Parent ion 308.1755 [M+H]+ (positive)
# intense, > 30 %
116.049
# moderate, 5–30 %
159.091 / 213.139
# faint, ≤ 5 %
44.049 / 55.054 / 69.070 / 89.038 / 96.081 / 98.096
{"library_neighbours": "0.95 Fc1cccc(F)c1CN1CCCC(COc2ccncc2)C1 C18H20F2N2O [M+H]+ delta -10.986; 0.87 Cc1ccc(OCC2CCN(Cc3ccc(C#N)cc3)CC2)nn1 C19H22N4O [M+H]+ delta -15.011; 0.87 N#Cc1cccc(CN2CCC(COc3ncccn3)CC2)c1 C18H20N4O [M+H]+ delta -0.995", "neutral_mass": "307.1685", "candidate_formulas": "C19H21N3O (-0.8 ppm), C12H18FN9 (+4.2 ppm), C16H22FN3O2 (-4.5 ppm); 8 CHNOPSFCl formulas within 5 ppm", "formula": "C19H21N3O", "precursor_ion": "C19H22N3O+", "fragments": "213.139 C14H17N2+, 159.091 C10H11N2+, 116.049 C8H6N+, 96.081 C6H10N+, 89.038 C7H5+", "smiles": "N#Cc1ccc(CN2CCCC(COc3ccncc3)C2)cc1", "instrument": "Orbitrap ID-X", "collision_energy": "60% (normalized)"}
